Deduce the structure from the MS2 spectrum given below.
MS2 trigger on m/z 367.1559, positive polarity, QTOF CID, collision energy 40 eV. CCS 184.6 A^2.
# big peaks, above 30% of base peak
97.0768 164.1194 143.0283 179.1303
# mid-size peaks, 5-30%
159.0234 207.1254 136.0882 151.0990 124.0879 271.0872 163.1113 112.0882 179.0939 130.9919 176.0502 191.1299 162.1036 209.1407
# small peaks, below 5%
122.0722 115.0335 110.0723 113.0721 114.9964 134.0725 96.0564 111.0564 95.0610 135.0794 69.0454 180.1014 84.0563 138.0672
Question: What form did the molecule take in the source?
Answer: [M+H]+
Question: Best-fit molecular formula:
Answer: C15H22N6O3S
Question: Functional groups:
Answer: lactam, sulfonamide, imidazole, pyrazole
Question: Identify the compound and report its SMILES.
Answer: CCn1cncc1S(=O)(=O)NC1CCCN(c2ccnn2CC)C1=O
